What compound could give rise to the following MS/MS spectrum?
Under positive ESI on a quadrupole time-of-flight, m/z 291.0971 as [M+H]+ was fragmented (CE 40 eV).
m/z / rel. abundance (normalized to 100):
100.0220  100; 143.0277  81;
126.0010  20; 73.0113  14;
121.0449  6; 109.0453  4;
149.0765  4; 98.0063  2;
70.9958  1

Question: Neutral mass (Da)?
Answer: 290.0889
Question: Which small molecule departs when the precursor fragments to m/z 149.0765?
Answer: C5H6N2OS
Question: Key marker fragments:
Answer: 109.0453 = fluorobenzyl
Question: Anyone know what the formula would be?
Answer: C15H15FN2OS
Question: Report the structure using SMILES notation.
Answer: Cc1ncsc1C(=O)NC1(c2ccc(F)cc2)CCC1
Question: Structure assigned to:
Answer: N-[1-(4-fluorophenyl)cyclobutyl]-4-methyl-1,3-thiazole-5-carboxamide
